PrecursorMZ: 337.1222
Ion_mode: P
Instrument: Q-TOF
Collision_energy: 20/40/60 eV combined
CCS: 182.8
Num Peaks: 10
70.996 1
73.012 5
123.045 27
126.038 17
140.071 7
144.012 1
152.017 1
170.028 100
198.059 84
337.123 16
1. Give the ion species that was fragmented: [M+H]+
2. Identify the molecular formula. C16H20N2O4S
3. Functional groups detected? ester, amide, furan, thiazole
4. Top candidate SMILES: CCOC(=O)c1sc(C(C)NC(=O)c2ccc(CC)o2)nc1C
